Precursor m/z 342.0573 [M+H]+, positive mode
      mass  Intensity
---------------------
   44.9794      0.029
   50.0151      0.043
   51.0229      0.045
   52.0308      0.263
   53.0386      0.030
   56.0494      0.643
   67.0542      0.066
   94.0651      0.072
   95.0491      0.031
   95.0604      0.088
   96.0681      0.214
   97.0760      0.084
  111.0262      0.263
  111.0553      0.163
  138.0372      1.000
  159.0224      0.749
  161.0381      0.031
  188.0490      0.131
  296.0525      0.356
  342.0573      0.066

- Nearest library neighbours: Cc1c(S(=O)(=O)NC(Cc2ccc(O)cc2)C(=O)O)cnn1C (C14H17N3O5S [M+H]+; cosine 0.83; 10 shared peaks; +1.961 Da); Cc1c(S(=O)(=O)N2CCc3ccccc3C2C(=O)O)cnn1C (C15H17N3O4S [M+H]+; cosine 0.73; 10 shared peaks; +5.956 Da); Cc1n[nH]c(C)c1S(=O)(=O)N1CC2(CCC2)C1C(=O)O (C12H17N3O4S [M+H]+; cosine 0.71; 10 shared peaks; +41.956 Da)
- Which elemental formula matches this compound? C13H15N3O4S2
- Annotated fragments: 296.0525 C12H14N3O2S2+; 159.0224 C5H7N2O2S+; 138.0372 C7H8NS+; 111.0262 C6H7S+; 56.0494 C3H6N+
- Identify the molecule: 5-[(1,5-dimethyl-1H-pyrazol-4-yl)sulfonyl]-4H,5H,6H,7H-thieno[3,2-c]pyridine-4-carboxylic acid
- Structure, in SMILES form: C1CN(S(=O)(=O)c2cnn(C)c2C)C(C(=O)O)c2ccsc21
- Instrument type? Orbitrap ID-X, MSn scans merged into one pseudo-MS2
- Energy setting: NCE 20/30/40/60 merged
